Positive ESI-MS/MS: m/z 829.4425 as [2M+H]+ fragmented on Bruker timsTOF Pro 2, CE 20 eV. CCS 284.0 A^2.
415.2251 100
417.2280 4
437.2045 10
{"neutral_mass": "414.2180", "formula": "C21H27FN6O2", "rdbe": "11"}
